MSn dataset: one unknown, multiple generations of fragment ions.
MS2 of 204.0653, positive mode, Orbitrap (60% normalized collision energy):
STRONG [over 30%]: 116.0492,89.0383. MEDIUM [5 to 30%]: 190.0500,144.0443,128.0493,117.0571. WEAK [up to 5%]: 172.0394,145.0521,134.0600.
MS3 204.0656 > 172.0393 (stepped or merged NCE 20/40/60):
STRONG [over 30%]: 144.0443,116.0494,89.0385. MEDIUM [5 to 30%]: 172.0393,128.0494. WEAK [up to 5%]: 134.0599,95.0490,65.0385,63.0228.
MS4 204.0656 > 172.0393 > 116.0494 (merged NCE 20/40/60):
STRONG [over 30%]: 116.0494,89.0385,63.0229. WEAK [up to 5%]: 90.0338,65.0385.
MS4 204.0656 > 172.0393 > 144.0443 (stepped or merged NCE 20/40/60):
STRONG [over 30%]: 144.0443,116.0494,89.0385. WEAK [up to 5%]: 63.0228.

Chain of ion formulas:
C11H10NO3+ -(CH4O)-> C10H6NO2+ -(C2O2)-> C8H6N+
C11H10NO3+ -(CH4O)-> C10H6NO2+ -(CO)-> C9H6NO+
- State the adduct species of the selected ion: [M+H]+
- Which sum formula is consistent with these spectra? C11H9NO3
- What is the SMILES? c1nc2ccccc2c(OC)c1C(=O)O
